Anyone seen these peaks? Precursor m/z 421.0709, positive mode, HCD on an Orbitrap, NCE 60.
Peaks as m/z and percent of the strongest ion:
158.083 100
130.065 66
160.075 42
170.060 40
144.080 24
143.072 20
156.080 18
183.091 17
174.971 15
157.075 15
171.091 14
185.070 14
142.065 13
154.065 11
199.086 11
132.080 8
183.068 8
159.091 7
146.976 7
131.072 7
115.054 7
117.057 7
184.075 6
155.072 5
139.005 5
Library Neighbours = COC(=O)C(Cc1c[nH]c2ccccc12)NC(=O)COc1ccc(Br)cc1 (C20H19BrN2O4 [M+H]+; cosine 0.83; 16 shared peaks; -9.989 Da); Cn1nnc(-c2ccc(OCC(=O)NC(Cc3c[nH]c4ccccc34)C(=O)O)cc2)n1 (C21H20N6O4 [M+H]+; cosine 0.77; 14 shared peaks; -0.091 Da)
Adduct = [M+H]+
Neutral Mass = 420.0644
Candidate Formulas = C20H18Cl2N2O4 (-1.8 ppm), C21H13ClF4N2O (-3.9 ppm), C15H14F2N2O10 (+4.7 ppm); 153 CHNOPSFCl formulas within 5 ppm
Formula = C20H18Cl2N2O4
Smiles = C(c1c[nH]c2ccccc12)C(NC(=O)COc1ccc(Cl)cc1Cl)C(=O)OC
